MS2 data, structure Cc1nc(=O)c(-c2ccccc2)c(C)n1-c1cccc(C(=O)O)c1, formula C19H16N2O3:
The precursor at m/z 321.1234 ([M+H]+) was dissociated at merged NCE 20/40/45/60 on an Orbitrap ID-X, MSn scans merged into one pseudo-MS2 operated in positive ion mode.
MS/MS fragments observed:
65.038 64
75.023 5
93.033 3
121.028 15
149.035 3
160.076 4
162.055 71
163.054 4
165.070 3
193.089 10
204.081 2
205.089 2
206.097 3
218.097 2
233.084 4
234.091 14
236.107 11
262.086 26
280.097 29
321.123 100
